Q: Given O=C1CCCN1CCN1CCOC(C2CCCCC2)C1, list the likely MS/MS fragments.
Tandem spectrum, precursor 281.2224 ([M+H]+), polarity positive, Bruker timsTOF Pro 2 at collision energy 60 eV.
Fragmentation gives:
S, > 30 %: [69.033, 112.076]
M, 5–30 %: [84.081]
W, ≤ 5 %: [82.065]
